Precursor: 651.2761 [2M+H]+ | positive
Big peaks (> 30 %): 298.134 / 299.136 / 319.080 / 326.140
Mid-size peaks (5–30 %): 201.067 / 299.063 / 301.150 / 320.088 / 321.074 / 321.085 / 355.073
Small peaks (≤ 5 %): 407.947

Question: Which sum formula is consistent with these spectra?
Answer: C17H16FN5O
Question: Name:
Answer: N-[3-(3-fluorophenyl)propyl]-5-(1H-1,2,3-triazol-1-yl)pyridine-3-carboxamide
Question: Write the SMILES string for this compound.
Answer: O=C(NCCCc1cccc(F)c1)c1cncc(-n2ccnn2)c1
Question: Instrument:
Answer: Bruker timsTOF Pro 2
Question: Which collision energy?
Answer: stepped 20/40/60 eV
Question: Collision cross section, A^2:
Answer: 236.5
